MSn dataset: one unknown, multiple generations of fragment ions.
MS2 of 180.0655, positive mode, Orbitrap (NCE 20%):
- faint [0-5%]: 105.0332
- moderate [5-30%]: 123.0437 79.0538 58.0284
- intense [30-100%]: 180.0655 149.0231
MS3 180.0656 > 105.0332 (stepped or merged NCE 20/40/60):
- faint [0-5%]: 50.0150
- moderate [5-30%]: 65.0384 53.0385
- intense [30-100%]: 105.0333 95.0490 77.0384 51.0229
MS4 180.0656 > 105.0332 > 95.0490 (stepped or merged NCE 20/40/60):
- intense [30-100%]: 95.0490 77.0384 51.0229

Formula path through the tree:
C9H10NO3+ -(C2H5NO2)-> C7H5O+
How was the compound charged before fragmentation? [M+H]+
Formula: C9H9NO3
Compound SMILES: CNC(=O)c1cccc(C(=O)O)c1
What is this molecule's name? 3-(methylcarbamoyl)benzoic Acid
